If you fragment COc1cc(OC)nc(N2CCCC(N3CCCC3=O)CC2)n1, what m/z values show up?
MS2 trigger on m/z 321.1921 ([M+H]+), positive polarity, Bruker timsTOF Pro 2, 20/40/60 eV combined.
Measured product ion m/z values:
small [<5%]	81.070; 166.061; 79.055; 167.069; 156.078; 83.061; 100.040; 86.061; 194.093; 69.045
medium [5-30%]	236.140; 168.078; 208.109; 139.051
large [>30%]	321.193; 182.093
CCS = 170.8
